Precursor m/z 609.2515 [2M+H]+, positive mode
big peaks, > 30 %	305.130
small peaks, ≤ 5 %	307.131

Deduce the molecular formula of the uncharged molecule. C16H17FN2O3
Q: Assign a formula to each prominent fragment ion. 305.130 C16H18FN2O3+
Instrument: Bruker timsTOF Pro 2
CE: 20 eV
Collision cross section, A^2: 248.4
